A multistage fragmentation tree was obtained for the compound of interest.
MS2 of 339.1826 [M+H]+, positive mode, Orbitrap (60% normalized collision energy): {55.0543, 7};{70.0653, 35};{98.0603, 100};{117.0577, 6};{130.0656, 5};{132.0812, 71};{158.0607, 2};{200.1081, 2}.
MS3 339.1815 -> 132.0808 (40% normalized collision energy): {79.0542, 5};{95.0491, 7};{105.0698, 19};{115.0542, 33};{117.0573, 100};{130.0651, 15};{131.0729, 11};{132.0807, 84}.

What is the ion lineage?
C19H23N4O2+ -(C10H13N3O2)-> C9H10N+
Deduce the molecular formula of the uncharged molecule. C19H22N4O2
Annotation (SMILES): CC(=O)N1CCC(C(=O)N2CC(n3cccn3)Cc3ccccc32)C1
